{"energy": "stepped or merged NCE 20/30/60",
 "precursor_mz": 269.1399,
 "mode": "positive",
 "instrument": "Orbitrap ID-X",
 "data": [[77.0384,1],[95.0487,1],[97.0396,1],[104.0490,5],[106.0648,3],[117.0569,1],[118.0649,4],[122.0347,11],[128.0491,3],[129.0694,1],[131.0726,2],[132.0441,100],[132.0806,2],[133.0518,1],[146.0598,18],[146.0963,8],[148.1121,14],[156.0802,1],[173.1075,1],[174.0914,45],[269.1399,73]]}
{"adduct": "[M+H]+", "neutral_mass": "268.1324", "precursor_ion": "C15H17N4O+", "fragments": "174.0914 C11H12NO+, 148.1121 C10H14N+, 146.0598 C9H8NO+, 132.0441 C8H6NO+, 122.0347 C5H4N3O+", "formula": "C15H16N4O", "rdbe": "10", "groups": "urea, benzene ring", "smiles": "O=C(Nc1cccnn1)N1CCCCc2ccccc21"}
